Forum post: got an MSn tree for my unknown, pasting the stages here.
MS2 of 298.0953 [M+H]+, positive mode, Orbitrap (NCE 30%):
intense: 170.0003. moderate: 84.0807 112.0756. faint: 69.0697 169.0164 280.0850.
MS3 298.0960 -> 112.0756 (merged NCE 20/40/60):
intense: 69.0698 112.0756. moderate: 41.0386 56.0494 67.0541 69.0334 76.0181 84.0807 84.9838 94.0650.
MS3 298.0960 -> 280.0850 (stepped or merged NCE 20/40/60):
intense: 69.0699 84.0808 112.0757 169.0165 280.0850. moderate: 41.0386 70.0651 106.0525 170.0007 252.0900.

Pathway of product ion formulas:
C13H17ClN3O3+ -(C7H7ClN2O2)-> C6H10NO+
C13H17ClN3O3+ -(H2O)-> C13H15ClN3O2+
Formula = C13H16ClN3O3
Smiles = COc1ncc(C(=O)NC2CCCCNC2=O)cc1Cl
Name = 5-chloro-6-methoxy-N-(2-oxoazepan-3-yl)pyridine-3-carboxamide
